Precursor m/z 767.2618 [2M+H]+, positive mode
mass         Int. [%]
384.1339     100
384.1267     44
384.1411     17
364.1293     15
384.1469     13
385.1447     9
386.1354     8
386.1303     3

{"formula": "C18H17F4N3O2", "instrument": "Bruker timsTOF Pro 2", "collision_energy": "20 eV", "ccs": "251.0"}
